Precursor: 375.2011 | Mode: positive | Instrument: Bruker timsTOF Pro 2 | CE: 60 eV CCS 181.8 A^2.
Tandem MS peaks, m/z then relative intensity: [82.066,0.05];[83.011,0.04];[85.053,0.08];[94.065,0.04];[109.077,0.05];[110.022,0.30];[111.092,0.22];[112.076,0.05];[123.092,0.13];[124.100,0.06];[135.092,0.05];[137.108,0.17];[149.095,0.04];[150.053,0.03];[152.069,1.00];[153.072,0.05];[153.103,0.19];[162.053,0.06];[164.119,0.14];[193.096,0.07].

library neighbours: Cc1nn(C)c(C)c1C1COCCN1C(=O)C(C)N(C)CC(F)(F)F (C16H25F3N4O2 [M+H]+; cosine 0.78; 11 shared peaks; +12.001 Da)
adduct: [M+H]+
formula: C17H25F3N4O2
smiles: Cc1nn(C)c(C)c1C1COCCN1C1CCCN(CC(F)(F)F)C1=O
name: 1-(2,2,2-trifluoroethyl)-3-[3-(1,3,5-trimethyl-1H-pyrazol-4-yl)morpholin-4-yl]piperidin-2-one
